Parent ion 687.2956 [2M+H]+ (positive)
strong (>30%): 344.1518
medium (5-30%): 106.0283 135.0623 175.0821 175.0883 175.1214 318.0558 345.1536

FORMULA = C20H17N5O
FRAGMENTS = 344.1518 C20H18N5O+, 175.0883 C10H11N2O+, 106.0283 C6H4NO+
SMILES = N#Cc1cnc2ccccc2c1NC1CCN(C(=O)c2ccccn2)C1
INSTRUMENT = Bruker timsTOF Pro 2
COLLISION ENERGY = 20/40/60 eV combined
CCS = 265.9
